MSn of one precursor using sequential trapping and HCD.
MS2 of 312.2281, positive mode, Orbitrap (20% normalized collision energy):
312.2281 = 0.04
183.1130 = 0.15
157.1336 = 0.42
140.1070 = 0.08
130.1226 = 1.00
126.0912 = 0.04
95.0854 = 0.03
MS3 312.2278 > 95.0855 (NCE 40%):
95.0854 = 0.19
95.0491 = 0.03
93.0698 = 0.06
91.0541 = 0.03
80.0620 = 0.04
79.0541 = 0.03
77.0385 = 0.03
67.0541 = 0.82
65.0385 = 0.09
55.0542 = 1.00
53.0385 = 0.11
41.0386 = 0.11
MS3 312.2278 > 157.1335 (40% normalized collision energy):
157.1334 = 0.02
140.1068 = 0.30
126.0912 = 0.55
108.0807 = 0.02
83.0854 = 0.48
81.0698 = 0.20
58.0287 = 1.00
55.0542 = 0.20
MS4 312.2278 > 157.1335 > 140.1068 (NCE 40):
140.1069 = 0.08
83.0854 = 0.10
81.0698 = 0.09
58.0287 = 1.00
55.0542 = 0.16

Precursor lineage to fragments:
C16H30N3O3+ -(C9H19N3O3)-> C7H11+
C16H30N3O3+ -(C8H13NO2)-> C8H17N2O+ -(H3N)-> C8H14NO+
Adduct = [M+H]+
Formula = C16H29N3O3
Smiles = CNC(=O)C1CCC(NC(=O)NC2CCCCC2CO)CC1
